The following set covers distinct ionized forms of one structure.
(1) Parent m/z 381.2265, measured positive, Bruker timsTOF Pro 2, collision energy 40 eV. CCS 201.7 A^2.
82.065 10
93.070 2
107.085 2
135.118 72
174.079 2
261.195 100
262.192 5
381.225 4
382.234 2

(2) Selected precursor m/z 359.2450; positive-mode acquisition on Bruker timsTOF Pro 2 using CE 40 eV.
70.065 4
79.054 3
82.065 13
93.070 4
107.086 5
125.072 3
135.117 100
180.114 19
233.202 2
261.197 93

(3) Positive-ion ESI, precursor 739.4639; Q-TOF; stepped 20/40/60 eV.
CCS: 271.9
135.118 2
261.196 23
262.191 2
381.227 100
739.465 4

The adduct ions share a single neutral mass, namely 358.2373 from 381.2265 as [M+Na]+; 358.2377 from 359.2450 as [M+H]+; 358.2373 from 739.4639 as [2M+Na]+.
Q: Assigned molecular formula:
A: C20H30N4O2
Q: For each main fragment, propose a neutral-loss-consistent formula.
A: from the [2M+Na]+ precursor, 381.227 C20H30N4NaO2+; 261.196 C16H25N2O+
Q: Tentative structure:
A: CCc1nc(C2CCCN2CC(=O)NC2C3CC4CC(C3)CC2C4)no1
